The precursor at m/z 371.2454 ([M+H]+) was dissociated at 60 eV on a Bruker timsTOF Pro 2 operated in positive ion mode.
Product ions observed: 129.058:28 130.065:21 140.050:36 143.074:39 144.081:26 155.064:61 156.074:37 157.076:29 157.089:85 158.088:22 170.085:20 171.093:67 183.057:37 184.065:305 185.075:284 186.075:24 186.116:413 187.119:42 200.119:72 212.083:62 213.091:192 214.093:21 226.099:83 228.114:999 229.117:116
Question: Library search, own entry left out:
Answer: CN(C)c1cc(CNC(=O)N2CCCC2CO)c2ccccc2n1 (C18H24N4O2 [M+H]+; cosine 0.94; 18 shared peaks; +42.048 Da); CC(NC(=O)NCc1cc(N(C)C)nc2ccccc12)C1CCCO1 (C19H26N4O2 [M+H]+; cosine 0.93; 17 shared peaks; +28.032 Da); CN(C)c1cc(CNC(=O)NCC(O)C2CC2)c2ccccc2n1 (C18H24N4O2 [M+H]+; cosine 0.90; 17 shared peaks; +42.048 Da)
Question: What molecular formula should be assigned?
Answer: C21H30N4O2
Question: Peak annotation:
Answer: 228.114 C13H14N3O+; 226.099 C13H12N3O+; 212.083 C12H10N3O+; 200.119 C12H14N3+; 186.116 C12H14N2+; 184.065 C11H8N2O+; 171.093 C11H11N2+; 143.074 C10H9N+
Question: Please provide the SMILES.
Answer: CC(C)CC1COCCN1C(=O)NCc1cc(N(C)C)nc2ccccc12
